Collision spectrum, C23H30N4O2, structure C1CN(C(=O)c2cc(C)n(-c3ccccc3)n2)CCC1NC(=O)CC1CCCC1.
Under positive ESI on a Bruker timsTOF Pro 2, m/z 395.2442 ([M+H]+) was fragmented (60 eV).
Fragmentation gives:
strong (>30%): 185.0717
medium (5-30%): 116.0502 130.0659 142.0531
weak (<5%): 89.0390 156.0686 157.0762
Collision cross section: 201.8
